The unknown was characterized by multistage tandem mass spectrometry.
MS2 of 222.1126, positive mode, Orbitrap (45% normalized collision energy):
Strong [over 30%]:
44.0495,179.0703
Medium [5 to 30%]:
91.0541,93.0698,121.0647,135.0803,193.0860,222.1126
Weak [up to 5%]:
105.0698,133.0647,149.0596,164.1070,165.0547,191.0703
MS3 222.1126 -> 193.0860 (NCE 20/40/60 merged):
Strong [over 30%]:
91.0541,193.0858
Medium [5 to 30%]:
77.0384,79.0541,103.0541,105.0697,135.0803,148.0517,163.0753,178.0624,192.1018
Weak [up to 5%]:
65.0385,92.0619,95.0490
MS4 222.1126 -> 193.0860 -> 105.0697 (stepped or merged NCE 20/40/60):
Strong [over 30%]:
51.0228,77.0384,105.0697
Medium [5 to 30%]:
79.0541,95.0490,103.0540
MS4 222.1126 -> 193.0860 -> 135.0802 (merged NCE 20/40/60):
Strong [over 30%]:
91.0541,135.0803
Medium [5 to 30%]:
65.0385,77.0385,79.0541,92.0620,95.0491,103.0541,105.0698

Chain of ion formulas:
C12H16NO3+ -(CH3N)-> C11H13O3+ -(C3H4O3)-> C8H9+
C12H16NO3+ -(CH3N)-> C11H13O3+ -(C2H2O2)-> C9H11O+
{"adduct": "[M+H]+", "formula": "C12H15NO3", "class": "Organoheterocyclic compounds > Tetrahydroisoquinolines", "smiles": "COc1c2c(cc3c1OCO3)CCN(C)C2", "name": "Hydrocotarnine"}
